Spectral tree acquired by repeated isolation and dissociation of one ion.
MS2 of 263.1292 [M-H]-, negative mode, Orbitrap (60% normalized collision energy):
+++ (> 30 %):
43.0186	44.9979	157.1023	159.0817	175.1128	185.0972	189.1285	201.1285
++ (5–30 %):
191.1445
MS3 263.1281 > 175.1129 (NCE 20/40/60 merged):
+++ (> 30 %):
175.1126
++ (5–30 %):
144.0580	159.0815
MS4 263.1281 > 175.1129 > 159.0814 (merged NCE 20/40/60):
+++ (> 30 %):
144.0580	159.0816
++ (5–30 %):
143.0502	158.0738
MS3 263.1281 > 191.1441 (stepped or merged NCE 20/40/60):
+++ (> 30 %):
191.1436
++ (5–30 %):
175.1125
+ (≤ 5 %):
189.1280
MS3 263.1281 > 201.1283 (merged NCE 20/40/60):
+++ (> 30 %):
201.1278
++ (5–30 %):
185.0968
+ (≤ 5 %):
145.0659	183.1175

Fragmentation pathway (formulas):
C15H19O4- -(C3H4O3)-> C12H15O- -(CH4)-> C11H11O-
C15H19O4- -(C2O3)-> C13H19O-
C15H19O4- -(CH2O3)-> C14H17O-
Molecular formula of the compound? C15H20O4. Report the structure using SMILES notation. CC1=C2CC(C)(C)CC2C(O)C2=C(C1)C(=O)OC2O. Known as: Blennin B.
